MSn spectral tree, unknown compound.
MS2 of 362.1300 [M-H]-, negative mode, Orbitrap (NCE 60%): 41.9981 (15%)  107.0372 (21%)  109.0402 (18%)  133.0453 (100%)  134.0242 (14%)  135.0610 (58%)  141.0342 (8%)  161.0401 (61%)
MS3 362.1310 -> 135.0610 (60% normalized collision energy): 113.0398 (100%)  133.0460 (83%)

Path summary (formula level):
C21H17FN3O2- -(C12H9N3O2)-> C9H8F-
Candidate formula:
C21H18FN3O2
SMILES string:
Cc1ccnc(Oc2ccc(NC(=O)C3CC3c3ccc(F)cc3)cc2)n1
